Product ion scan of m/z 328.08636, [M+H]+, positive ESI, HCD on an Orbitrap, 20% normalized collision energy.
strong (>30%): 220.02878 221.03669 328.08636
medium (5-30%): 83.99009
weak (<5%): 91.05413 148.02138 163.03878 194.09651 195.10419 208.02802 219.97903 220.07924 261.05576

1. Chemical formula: C15H13N5O2S
2. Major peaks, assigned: 220.02878 C8H6N5OS+
3. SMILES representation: Cc1ccc(OCc2nnc3sc(-c4cc(C)on4)nn23)cc1
4. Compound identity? 6-(5-methyl-3-isoxazolyl)-3-[(4-methylphenoxy)methyl][1,2,4]triazolo[3,4-b][1,3,4]thiadiazole
